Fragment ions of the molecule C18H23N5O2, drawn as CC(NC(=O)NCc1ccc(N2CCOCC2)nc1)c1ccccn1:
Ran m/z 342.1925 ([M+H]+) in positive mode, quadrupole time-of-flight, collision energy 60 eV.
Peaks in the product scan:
77.0386,0.081 (C6H5+)|78.0336,0.113 (C5H4N+)|79.0537,0.081|85.0522,0.178|92.0495,0.128 (C6H6N+)|93.0572,0.069 (C6H7N+)|94.0654,0.039 (C6H8N+)|105.0574,0.151 (C7H7N+)|106.0655,1.000 (C7H8N+)|107.0610,0.052 (C6H7N2+)|119.0614,0.051 (C7H7N2+)|120.0676,0.060 (C7H8N2+)|121.0767,0.096 (C7H9N2+)|122.0598,0.041|132.0684,0.525 (C8H8N2+)|133.0396,0.045 (C7H5N2O+)|134.0832,0.132 (C8H10N2+)|147.0925,0.057 (C9H11N2+)|176.0845,0.165|177.1027,0.707 (C10H13N2O+)
Ion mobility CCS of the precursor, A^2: 187.7
